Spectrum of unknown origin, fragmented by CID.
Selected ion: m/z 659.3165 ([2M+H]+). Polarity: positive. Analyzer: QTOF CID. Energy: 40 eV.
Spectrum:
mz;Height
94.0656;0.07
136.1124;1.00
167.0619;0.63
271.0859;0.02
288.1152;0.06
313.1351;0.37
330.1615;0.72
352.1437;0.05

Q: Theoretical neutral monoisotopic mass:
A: 329.1540
Q: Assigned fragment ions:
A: 330.1615 C18H21FN3O2+, 313.1351 C18H18FN2O2+, 167.0619 C8H8FN2O+, 136.1124 C9H14N+, 94.0656 C6H8N+
Q: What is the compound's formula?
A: C18H20FN3O2
Q: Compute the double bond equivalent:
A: 10
Q: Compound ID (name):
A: 2-fluoro-5-({[phenyl(propan-2-yl)carbamoyl]methyl}amino)benzamide
Q: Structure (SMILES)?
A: Fc1ccc(NCC(=O)N(c2ccccc2)C(C)C)cc1C(N)=O
